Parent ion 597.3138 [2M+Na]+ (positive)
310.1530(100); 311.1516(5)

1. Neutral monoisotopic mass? 287.1634
2. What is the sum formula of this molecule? C16H21N3O2
3. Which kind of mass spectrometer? Bruker timsTOF Pro 2
4. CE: 60 eV
5. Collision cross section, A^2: 242.2
